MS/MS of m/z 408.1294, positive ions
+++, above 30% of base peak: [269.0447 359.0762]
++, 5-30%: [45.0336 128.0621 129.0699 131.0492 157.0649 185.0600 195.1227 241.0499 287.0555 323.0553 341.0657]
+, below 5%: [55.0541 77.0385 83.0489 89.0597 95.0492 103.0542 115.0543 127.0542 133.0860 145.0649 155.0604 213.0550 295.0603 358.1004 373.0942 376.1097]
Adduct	[M+NH4]+
Formula	C19H18O9
Fragments	359.0762 C18H15O8+; 341.0657 C18H13O7+; 323.0553 C18H11O6+; 287.0555 C15H11O6+; 269.0447 C15H9O5+; 131.0492 C9H7O+; 103.0542 C8H7+; 45.0336 C2H5O+
Rdbe	11
Class	Phenylpropanoids and polyketides / Depsides and depsidones
Smiles	COCc1c(O)c(C(=O)O)c(C)c2c1OC(=O)c1c(C)cc(O)c(CO)c1O2
Instrument	Orbitrap ID-X, MSn scans merged into one pseudo-MS2
Collision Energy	merged NCE 15/20/40/60
